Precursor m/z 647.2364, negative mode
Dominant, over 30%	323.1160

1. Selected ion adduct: [2M-H]-
2. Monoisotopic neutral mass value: 324.1222
3. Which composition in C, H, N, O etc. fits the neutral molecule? C17H16N4O3
4. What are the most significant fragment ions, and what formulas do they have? 323.1160 C17H15N4O3-
5. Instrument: Bruker timsTOF Pro 2
6. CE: 20 eV
7. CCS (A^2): 258.8
